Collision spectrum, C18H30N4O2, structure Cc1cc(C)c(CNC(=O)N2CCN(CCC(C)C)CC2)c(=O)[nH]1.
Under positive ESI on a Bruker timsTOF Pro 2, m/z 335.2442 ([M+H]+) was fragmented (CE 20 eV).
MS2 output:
strong (>30%): 157.170 [C9H21N2+] 136.077 [C8H10NO+]
medium (5-30%): 179.082 [C9H11N2O2+]
weak (<5%): 335.246 [C18H31N4O2+]
CCS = 191.8
